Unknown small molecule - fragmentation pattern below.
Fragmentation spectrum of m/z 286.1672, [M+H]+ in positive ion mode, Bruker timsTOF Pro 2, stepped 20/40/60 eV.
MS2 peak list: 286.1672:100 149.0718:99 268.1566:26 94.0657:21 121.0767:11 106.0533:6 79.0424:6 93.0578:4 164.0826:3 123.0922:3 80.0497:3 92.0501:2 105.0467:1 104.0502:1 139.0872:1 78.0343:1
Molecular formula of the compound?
C15H19N5O
Proposed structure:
CN(C)c1ccnc(NC(=O)c2ccc(N(C)C)nc2)c1
